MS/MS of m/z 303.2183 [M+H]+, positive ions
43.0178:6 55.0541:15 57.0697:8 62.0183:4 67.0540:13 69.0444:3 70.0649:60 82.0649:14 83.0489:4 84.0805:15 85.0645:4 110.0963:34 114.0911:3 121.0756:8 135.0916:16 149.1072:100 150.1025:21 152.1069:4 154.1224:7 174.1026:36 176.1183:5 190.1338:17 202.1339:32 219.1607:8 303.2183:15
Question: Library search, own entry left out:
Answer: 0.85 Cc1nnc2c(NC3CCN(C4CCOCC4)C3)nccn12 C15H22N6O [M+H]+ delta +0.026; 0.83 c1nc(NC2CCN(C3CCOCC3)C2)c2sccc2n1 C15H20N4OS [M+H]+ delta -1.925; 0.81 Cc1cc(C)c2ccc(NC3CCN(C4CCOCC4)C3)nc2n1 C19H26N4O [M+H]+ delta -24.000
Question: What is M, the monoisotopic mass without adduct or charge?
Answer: 302.2107
Question: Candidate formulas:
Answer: C17H26N4O (+1.2 ppm), C17H34S2 (+2.7 ppm), C15H31N2O2P (-4.3 ppm), C16H31ClN2O (-4.9 ppm); 5 CHNOPSFCl formulas within 5 ppm
Question: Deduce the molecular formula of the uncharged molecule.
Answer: C17H26N4O
Question: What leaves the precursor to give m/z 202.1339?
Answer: C5H11NO
Question: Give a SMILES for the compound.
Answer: c1nc2c(c(NC3CCN(C4CCOCC4)C3)n1)CCCC2
Question: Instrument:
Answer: Orbitrap ID-X
Question: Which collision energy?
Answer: 60% (normalized)
